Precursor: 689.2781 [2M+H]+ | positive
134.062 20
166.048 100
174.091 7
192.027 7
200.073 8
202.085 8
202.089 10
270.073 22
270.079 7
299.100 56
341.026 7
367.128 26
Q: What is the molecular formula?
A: C16H19F3N2O3
Q: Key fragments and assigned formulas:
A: 299.100 C14H14F3N2O2+; 192.027 C7H5F3NO2+; 174.091 C11H12NO+; 166.048 C6H7F3NO+
Q: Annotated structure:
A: C1(C(=O)Nc2cccc(COCC)c2)CC(=O)N(CC(F)(F)F)C1
Q: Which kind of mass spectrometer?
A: Bruker timsTOF Pro 2
Q: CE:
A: 60 eV
Q: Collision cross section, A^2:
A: 238.6
